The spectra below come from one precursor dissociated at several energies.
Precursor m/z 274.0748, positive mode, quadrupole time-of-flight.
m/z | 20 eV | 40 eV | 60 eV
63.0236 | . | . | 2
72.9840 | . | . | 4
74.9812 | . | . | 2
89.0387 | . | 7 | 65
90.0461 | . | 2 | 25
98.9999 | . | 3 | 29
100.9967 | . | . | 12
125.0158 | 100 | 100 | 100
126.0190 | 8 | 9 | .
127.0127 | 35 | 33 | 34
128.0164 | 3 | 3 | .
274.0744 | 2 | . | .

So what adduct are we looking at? [M+H]+
What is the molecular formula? C14H12ClN3O
What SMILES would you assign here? Cc1nn(Cc2ccc(Cl)cc2)c(=O)c(C#N)c1C
